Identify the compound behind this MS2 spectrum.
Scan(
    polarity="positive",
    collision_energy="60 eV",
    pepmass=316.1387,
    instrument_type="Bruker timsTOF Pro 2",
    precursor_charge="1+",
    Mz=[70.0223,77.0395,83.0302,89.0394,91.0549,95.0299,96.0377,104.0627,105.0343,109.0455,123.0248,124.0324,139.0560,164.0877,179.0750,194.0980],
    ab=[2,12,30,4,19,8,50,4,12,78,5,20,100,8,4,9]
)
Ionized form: [M+H]+. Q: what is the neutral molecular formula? C15H22FNO3S. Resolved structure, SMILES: COc1cccc(CN2CCC(C)(C)S(=O)(=O)CC2)c1F.
